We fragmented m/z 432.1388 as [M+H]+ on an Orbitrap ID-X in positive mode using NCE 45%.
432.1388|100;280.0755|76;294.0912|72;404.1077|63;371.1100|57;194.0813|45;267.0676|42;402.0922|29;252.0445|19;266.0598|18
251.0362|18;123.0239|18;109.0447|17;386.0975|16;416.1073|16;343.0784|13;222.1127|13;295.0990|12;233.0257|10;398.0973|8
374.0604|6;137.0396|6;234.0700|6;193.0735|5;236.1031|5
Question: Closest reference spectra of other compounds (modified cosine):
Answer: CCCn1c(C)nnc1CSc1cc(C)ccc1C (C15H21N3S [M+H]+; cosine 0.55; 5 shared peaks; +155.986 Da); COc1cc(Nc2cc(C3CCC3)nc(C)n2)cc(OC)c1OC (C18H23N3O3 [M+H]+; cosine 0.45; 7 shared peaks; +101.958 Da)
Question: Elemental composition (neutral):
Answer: C21H22FN3O4S
Question: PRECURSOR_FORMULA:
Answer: C21H23FN3O4S+
Question: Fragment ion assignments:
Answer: 416.1073 C20H19FN3O4S+; 404.1077 C19H19FN3O4S+; 402.0922 C19H17FN3O4S+; 398.0973 C20H17FN3O3S+; 386.0975 C19H17FN3O3S+; 137.0396 C8H6FO+; 123.0239 C7H4FO+; 109.0447 C7H6F+
Question: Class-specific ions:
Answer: 109.0447 = fluorobenzyl
Question: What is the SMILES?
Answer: CCn1c(SCC(=O)c2ccc(F)cc2)nnc1-c1cc(OC)c(OC)c(OC)c1
